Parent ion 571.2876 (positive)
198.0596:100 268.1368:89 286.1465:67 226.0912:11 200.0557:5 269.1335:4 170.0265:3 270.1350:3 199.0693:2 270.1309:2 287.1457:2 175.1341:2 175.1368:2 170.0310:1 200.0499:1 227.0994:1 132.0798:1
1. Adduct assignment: [2M+H]+
2. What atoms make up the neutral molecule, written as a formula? C14H23NO3S
3. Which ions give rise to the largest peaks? 286.1465 C14H24NO3S+; 268.1368 C14H22NO2S+; 198.0596 C9H12NO2S+
4. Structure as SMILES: CCS(=O)(=O)c1ccc(NCC(C)(O)C(C)C)cc1
5. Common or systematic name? 1-{[4-(ethanesulfonyl)phenyl]amino}-2,3-dimethylbutan-2-ol
6. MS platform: Bruker timsTOF Pro 2
7. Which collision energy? 20/40/60 eV combined
8. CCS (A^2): 239.7
